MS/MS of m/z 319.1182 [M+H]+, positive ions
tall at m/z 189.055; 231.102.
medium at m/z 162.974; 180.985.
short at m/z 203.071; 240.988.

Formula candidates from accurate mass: C18H22OS2 (-0.9 ppm), C12H21F3O4S (-1.1 ppm), C17H18O6 (+1.8 ppm), C10H15F5N4O2 (-1.9 ppm); 29 CHNOPSFCl formulas within 5 ppm. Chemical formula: C17H18O6. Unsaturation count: 9. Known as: Hainanmurpanin. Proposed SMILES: COc1ccc2ccc(=O)oc2c1C(OC(C)=O)C(=O)C(C)C. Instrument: Orbitrap ID-X. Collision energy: NCE 20%.
